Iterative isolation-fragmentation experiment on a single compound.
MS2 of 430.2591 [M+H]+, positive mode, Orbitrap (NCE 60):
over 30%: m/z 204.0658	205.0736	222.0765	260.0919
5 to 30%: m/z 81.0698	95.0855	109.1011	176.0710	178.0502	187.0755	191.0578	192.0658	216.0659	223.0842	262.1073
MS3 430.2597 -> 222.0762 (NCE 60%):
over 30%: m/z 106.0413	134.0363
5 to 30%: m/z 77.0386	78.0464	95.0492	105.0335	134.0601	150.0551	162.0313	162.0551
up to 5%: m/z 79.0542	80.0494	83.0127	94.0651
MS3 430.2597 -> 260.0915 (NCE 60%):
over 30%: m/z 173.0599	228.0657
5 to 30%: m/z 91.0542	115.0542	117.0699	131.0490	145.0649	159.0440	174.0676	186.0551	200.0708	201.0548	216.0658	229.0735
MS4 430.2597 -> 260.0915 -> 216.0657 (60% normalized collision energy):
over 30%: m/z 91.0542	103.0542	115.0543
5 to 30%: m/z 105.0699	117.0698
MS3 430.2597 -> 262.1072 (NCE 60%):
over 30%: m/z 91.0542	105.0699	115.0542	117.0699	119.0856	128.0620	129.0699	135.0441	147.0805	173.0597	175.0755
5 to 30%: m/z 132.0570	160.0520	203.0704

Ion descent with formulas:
C25H36NO5+ -(C14H24O)-> C11H12NO4+
C25H36NO5+ -(C11H22O)-> C14H14NO4+ -(C2H4O)-> C12H10NO3+
C25H36NO5+ -(C11H20O)-> C14H16NO4+
Proposed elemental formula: C25H35NO5. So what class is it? Isoindolines. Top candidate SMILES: CC1CCC2C(C)(C)C(O)CCC2(C)C12Cc1c(O)cc3c(c1O2)CN(CCO)C3=O. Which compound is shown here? Stachybotramide.
